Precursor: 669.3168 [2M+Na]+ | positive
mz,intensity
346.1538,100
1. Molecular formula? C19H21N3O2
2. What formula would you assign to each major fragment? 346.1538 C19H21N3NaO2+
3. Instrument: Bruker timsTOF Pro 2
4. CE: 40 eV
5. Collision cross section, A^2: 242.2
